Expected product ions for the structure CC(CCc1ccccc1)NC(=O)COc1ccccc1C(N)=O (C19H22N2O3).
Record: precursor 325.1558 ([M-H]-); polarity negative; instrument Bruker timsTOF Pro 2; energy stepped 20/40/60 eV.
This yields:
  92.0509:24 C6H6N-
  118.0666:17
  136.0405:23 C7H6NO2-
  224.1438:15 C16H18N-
  249.1398:9
  267.1503:9 C17H19N2O-
  268.1349:100 C17H18NO2-
  325.1562:50 C19H21N2O3-
